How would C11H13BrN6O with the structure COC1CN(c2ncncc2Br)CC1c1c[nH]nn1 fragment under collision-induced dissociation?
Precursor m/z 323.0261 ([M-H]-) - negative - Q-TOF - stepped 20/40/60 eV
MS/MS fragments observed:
323.026:100[C11H12BrN6O-] 78.918:77[Br-] 290.999:57[C10H8BrN6-] 211.074:20[C10H7N6-] 118.041:4[C6H4N3-] 156.057:4[C9H6N3-] 123.044:3 262.997:2
